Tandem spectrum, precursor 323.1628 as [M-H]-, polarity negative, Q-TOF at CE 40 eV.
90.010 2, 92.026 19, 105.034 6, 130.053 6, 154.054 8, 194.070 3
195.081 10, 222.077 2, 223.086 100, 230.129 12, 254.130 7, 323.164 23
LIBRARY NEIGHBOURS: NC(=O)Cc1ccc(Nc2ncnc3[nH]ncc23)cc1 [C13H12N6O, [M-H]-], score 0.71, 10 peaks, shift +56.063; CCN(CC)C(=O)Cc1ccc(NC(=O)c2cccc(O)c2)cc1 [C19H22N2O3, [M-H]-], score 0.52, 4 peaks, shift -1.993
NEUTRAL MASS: 324.1699
FORMULA: C17H20N6O
PRECURSOR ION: C17H19N6O-
SMILES: CCN(CC)C(=O)Cc1ccc(Nc2ncnc3[nH]ncc23)cc1
